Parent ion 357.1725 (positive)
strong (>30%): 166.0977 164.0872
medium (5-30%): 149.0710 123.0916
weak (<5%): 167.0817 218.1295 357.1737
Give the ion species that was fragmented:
[M+H]+
Formula:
C19H21FN4O2
Give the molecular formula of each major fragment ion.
166.0977 C8H12N3O+, 164.0872 C10H11FN+, 149.0710 C8H9N2O+, 123.0916 C7H11N2+
Identify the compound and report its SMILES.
O=C(NC1CCCN(c2ccccc2F)C1=O)c1cnc2n1CCCC2
Instrument:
Orbitrap ID-X
Collision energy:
45% (normalized)
